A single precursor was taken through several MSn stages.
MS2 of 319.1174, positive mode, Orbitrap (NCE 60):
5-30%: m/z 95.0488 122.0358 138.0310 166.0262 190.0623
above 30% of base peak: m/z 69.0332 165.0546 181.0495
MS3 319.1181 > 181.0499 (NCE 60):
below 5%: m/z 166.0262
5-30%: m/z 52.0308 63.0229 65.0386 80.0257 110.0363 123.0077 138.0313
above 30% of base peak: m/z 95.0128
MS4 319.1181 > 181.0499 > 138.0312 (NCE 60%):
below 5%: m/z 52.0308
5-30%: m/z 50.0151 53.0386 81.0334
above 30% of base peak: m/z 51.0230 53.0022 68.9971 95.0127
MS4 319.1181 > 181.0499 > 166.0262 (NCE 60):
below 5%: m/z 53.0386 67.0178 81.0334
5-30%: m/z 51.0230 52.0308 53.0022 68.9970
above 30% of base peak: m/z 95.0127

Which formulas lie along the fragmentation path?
C17H19O6+ -(C8H10O2)-> C9H9O4+ -(C2H3O)-> C7H6O3+
C17H19O6+ -(C8H10O2)-> C9H9O4+ -(CH3)-> C8H6O4+
Question: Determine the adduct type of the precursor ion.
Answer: [M+H]+
Question: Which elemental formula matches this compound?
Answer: C17H18O6
Question: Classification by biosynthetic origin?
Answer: Polyketides > Aromatic polyketides > Griseofulvins
Question: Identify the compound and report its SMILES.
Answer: COC1=CC(=O)CC(C)C12Oc1cc(OC)cc(OC)c1C2=O
Question: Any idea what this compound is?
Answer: Dechlorogriseofulvin
Question: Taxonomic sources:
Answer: Penicillium griseofulvum, Penicillium spinulosum, Penicillium sclerotigenum and others
